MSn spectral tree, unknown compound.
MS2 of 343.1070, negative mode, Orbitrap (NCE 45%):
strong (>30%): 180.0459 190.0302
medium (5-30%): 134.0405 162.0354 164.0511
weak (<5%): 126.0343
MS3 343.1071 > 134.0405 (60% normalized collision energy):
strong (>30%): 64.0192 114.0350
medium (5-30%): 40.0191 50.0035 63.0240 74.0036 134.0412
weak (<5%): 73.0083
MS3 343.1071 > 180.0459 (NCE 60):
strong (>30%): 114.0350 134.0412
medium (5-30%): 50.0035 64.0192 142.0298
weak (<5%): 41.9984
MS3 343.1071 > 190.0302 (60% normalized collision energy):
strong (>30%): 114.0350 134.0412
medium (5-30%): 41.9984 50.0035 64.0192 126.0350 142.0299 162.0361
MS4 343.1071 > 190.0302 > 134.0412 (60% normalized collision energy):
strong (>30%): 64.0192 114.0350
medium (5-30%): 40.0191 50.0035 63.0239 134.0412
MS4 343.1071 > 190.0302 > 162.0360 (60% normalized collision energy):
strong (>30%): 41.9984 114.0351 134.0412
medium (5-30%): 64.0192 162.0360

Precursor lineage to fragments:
C16H15F4N2O2- -(C8H10F3NO2)-> C8H5FN-
Question: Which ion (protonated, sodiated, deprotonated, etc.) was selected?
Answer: [M-H]-
Question: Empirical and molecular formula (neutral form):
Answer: C16H16F4N2O2
Question: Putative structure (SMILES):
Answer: O=C1Nc2ccc(F)cc2C1CC(=O)N1CCCC(C(F)(F)F)C1
